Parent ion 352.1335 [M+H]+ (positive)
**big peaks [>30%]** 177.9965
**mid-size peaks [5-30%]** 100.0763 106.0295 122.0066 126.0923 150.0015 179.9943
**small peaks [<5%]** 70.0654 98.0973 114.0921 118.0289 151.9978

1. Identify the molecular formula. C16H21N3O4S
2. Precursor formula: C16H22N3O4S+
3. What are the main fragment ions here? 177.9965 C8H4NO2S+, 150.0015 C7H4NOS+, 100.0763 C5H10NO+
4. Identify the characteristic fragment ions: 100.0763 = methylene-morpholinium
5. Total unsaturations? 8
6. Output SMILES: CN(CC(O)CN1CCOCC1)C(=O)c1csc(-c2ccoc2)n1
7. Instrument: Bruker timsTOF Pro 2
8. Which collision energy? 60 eV
9. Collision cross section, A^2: 181.4
